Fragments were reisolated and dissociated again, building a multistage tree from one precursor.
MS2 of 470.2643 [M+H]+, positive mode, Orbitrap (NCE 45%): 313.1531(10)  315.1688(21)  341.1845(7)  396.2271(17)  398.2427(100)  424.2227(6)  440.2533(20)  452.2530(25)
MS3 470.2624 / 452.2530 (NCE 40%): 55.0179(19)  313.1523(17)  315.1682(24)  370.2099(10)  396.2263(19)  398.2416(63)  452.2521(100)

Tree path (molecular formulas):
C22H32N9O3+, minus H2O gives C22H30N9O2+
1. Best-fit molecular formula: C22H31N9O3
2. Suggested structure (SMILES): CC(C)(C)c1nnc(-c2nc(-c3nc(C4CCN(C(=O)CCO)CC4)nn3CC)cnc2N)o1
